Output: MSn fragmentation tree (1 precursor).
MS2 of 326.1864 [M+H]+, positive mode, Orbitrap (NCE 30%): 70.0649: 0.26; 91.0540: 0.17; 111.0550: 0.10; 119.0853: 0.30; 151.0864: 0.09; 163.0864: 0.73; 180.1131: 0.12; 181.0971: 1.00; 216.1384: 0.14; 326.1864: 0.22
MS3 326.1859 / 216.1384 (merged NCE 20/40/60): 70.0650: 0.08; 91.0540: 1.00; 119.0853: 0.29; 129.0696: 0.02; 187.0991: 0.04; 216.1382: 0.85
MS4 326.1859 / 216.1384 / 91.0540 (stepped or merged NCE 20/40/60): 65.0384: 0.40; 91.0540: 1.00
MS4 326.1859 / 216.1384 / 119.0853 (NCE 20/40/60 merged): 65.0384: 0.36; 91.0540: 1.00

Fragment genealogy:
C19H24N3O2+, minus C5H6N2O gives C14H18NO+, minus C7H11NO gives C7H7+
C19H24N3O2+, minus C5H6N2O gives C14H18NO+, minus C5H7NO gives C9H11+
FORMULA	C19H23N3O2
SMILES	CCC(C(=O)N1CC(Cn2nc(C)ccc2=O)C1)c1ccccc1
